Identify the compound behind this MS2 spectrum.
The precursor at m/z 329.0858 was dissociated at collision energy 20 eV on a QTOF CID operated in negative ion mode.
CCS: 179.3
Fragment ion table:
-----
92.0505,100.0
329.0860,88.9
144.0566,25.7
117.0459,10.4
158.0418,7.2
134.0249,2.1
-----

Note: [M-H]- assumed; M = 329.0858 + 1.0073 = 330.0931 Da.
Mass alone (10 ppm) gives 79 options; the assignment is C16H12F2N4O2, error +0.7 ppm, RDBE 12.
Subformula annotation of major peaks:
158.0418 C7H6F2NO-, loss of C9H5N3O
144.0566 C8H6N3-, loss of C8H5F2NO2
92.0505 C6H6N-, loss of C10H5F2N3O2
Putative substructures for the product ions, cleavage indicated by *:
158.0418 *Nc1ccc(OC(F)F)cc1
144.0566 *c1cnn(-c2ccccc2)n1
92.0505 *Nc1ccc(*)cc1
Confirmed: O=C(Nc1ccc(OC(F)F)cc1)c1cnn(-c2ccccc2)n1 (C16H12F2N4O2).
